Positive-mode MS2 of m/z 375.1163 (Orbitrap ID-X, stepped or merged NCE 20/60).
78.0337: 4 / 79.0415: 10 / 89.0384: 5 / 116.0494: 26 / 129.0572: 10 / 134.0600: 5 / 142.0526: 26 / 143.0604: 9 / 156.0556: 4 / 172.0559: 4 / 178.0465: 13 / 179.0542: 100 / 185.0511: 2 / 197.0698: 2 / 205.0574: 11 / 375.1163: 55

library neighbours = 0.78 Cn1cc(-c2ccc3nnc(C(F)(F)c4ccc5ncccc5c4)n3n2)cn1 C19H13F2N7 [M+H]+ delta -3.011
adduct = [M+H]+
formula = C20H12F2N6
precursor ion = C20H13F2N6+
fragments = 179.0542 C10H7F2N+; 178.0465 C10H6F2N+; 78.0337 C5H4N+
groups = benzene ring; pyridine
smiles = FC(F)(c1ccc2ncccc2c1)c1nnc2ccc(-c3ccncc3)nn12
